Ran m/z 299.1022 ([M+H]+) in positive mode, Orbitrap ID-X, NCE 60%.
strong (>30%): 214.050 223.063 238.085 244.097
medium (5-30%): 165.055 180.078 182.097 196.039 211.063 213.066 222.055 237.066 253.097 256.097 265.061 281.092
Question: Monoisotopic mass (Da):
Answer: 298.0954
Question: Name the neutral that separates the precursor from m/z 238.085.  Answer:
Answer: CH3NO2
Question: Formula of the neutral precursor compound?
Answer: C16H14N2O4
Question: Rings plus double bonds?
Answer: 11
Question: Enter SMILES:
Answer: n1c(N)c(C(=O)O)cc2c(=O)c3cc(C(C)C)ccc3oc12
Question: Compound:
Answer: amlexanox
